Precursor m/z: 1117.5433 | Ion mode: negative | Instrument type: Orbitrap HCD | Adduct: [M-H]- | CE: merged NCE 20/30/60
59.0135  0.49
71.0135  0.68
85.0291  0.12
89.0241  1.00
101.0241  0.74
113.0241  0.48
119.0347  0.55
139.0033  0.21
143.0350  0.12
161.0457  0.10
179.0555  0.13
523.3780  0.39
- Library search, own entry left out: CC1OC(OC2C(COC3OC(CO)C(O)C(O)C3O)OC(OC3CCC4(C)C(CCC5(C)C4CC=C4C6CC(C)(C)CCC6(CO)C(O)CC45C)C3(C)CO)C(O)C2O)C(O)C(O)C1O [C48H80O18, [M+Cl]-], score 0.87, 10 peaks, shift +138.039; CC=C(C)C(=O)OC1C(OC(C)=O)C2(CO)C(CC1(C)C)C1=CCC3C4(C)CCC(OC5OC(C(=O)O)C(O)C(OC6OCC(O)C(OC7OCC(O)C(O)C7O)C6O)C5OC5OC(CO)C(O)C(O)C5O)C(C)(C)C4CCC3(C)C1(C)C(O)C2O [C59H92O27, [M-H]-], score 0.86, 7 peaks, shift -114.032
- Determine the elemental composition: C54H86O24
- Class-specific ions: 113.0241 = hexuronic-acid or hexose ring fragment; 59.0135 = acetate or sugar cross-ring ion
- Enter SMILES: CC1(C)CCC2(C(=O)OC3OC(CO)C(O)C(O)C3O)CCC3(C)C(=CCC4C5(C)CCC(OC6OC(C(=O)O)C(OC7OC(CO)C(O)C(O)C7O)C(O)C6OC6OC(CO)C(O)C(O)C6O)C(C)(C)C5CCC43C)C2C1
- Taxa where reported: Polyscias fruticosa
